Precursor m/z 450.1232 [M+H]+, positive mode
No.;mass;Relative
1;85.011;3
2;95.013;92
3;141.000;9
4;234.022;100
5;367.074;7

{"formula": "C22H19N5O4S", "rdbe": "16", "smiles": "Cc1cc(NC(=O)c2ccco2)sc1C(=O)NC(C(=O)Nc1cn[nH]c1)c1ccccc1", "instrument": "Orbitrap ID-X, MSn scans merged into one pseudo-MS2", "collision_energy": "NCE 15/20/40/60 merged"}
